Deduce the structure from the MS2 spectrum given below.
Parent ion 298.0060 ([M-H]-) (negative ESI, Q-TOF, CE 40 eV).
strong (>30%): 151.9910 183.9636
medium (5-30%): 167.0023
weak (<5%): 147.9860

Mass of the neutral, [M-H]- basis: 298.0060 + 1.0073 = 299.0133 Da
We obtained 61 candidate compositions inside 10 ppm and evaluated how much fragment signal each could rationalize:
C11H10ClN3O3S +0.5 ppm, 100%
C10H10N3O4PS +1.0 ppm, 100%
C9H9N5O3S2 -4.7 ppm, 100%
Fragment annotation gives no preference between C11H10ClN3O3S and C9H9N5O3S2; C11H10ClN3O3S is the formula (+0.5 ppm, RDBE 8).
Subformula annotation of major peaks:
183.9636 C7H3ClNOS-, loss of C4H6N2O2
151.9910 C7H3ClNO-, loss of C4H6N2O2S
Everything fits {3-[(5-chloro-1,3-benzoxazol-2-yl)sulfanyl]propanoyl}urea, C11H10ClN3O3S, SMILES c1(SCCC(=O)NC(N)=O)nc2cc(Cl)ccc2o1.
